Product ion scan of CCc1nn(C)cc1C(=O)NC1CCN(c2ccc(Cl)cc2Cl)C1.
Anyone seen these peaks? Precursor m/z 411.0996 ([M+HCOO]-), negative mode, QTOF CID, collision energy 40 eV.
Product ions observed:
192.1147:999[C10H14N3O-] 365.0945:938[C17H19Cl2N4O-] 152.0828:270[C7H10N3O-] 109.0772:242[C6H9N2-] 159.9731:117[C6H4Cl2N-] 183.9742:50[C8H4Cl2N-] 255.0099:27[C11H9Cl2N2O-]
Collision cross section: 199.8
